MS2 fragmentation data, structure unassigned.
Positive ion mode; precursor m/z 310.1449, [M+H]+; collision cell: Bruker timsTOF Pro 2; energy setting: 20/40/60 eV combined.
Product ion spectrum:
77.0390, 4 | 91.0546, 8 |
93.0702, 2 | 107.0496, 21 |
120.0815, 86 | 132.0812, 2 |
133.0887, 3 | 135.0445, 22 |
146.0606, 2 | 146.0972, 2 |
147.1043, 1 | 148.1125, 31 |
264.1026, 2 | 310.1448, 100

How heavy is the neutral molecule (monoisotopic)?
309.1365
Precursor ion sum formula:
C19H20NO3+
Which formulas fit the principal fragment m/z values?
148.1125 C10H14N+, 135.0445 C8H7O2+, 120.0815 C8H10N+, 107.0496 C7H7O+, 91.0546 C7H7+, 77.0390 C6H5+
Note: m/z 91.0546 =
C7H7+
Based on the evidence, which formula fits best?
C19H19NO3
Sum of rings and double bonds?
11
Which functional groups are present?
carboxylic acid, amide, benzene ring
Inferred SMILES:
c12cc(C)ccc1CCCN2C(=O)Cc1ccc(C(=O)O)cc1
